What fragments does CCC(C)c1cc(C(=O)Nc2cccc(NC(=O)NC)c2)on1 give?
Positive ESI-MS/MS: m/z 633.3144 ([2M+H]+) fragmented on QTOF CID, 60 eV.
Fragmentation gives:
mz,intensity,formula
124.0754,11,C7H10NO+
126.0914,37,C7H12NO+
135.0548,26,C7H7N2O+
161.0366,22,
203.0444,11,
230.0582,19,
286.1183,100,C15H16N3O3+
CCS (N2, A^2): 256.3
